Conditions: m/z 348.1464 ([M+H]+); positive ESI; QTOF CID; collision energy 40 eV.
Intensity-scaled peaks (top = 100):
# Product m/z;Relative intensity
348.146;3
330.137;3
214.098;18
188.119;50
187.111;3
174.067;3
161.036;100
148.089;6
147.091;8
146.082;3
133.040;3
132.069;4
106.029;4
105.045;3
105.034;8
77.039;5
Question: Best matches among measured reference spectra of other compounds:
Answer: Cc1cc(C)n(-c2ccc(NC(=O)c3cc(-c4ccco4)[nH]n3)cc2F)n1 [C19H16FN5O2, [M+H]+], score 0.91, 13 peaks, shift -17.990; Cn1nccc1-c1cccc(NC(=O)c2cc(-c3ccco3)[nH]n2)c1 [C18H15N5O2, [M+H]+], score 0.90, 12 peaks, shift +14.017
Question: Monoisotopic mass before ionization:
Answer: 347.1382
Question: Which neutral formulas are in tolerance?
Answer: C19H17N5O2 (+2.6 ppm), C13H19F2N5O4 (-4.0 ppm), C10H20F3N5O5 (-7.3 ppm); 63 CHNOPSFCl formulas within 10 ppm
Question: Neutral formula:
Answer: C19H17N5O2
Question: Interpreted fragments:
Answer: 214.098 C12H12N3O+; 188.119 C11H14N3+; 161.036 C8H5N2O2+
Question: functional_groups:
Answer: amide; benzene ring; furan; pyrazole
Question: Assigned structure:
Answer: c1coc(-c2cc(C(=O)Nc3ccc(-n4nc(C)cc4C)cc3)n[nH]2)c1
